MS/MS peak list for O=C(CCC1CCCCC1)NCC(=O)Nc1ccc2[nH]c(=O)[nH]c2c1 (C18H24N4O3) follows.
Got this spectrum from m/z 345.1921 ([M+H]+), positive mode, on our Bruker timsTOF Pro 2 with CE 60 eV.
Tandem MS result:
mz <- c(150.067, 93.070, 79.054, 121.102, 108.069, 122.072, 91.053, 77.040)
RelativeIntensity <- c(999, 598, 508, 241, 188, 142, 103, 101)
Collision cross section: 197.7
